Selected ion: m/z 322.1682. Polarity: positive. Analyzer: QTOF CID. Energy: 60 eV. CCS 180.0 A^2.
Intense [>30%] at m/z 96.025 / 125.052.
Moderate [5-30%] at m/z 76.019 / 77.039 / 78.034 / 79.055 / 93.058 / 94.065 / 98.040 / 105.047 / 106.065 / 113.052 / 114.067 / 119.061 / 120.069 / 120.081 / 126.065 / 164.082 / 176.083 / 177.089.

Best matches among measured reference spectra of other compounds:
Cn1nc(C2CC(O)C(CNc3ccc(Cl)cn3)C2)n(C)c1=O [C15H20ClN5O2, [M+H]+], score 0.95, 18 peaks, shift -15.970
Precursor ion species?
[M+H]+
Neutral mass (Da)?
321.1601
Formula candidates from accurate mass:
C15H20FN5O2 (+2.6 ppm), C10H21ClFN9 (+5.2 ppm), C16H29Cl2NO (-5.3 ppm); 26 CHNOPSFCl formulas within 10 ppm
Candidate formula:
C15H20FN5O2
Main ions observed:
125.052 C6H6FN2+; 96.025 C5H3FN+; 77.039 C6H5+
Propose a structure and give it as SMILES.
Cn1c(C2CC(O)C(CNc3ncccc3F)C2)nn(C)c1=O
